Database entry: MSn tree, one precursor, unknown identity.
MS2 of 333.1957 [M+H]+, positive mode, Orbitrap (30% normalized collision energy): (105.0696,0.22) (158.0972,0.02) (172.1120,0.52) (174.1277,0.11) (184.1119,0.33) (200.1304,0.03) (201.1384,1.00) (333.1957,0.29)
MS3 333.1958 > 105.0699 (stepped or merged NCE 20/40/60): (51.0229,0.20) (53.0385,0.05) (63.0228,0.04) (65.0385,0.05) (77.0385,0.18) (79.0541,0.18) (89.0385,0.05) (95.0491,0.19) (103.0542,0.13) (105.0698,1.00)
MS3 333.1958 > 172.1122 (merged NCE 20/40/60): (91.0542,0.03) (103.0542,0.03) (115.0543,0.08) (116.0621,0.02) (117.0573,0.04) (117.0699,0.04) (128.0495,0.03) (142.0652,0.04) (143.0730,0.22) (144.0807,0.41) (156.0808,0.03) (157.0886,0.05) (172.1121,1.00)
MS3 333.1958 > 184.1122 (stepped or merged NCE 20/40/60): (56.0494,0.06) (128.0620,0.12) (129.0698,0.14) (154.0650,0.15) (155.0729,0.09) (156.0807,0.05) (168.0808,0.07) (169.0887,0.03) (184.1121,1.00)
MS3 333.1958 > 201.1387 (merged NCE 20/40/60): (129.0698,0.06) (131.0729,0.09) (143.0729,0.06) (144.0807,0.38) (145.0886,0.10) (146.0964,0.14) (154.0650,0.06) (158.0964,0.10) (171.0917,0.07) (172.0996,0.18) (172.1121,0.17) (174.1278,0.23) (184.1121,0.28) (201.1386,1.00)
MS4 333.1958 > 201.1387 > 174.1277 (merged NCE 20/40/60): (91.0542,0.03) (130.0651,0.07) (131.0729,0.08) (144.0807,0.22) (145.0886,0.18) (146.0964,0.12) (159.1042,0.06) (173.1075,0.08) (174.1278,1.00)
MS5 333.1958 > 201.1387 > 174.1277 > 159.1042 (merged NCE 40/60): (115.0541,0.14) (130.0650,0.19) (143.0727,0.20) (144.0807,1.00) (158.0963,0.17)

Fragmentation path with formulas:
C22H25N2O+ -(C14H16N2O)-> C8H9+
C22H25N2O+ -(C10H11NO)-> C12H14N+
C22H25N2O+ -(C9H11NO)-> C13H14N+
C22H25N2O+ -(C9H8O)-> C13H17N2+ -(CHN)-> C12H16N+ -(CH3)-> C11H13N+
formula: C22H24N2O
smiles: CCn1cc2c3c(cccc31)CN(C(=O)Cc1ccccc1C)CC2
name: 1-(1-ETHYL-1,3,4,6-TETRAHYDRO-5H-AZEPINO[5,4,3-CD]INDOL-5-YL)-2-(2-METHYLPHENYL)-1-ETHANONE
